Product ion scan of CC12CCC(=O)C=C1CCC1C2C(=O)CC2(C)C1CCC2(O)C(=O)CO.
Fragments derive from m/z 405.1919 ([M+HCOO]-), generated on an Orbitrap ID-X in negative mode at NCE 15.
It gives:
**over 30%** 329.1752 [C20H25O4-]
**5 to 30%** 301.1804 [C19H25O3-] 359.1860 [C21H27O5-]
**up to 5%** 327.1598 [C20H23O4-] 405.1918
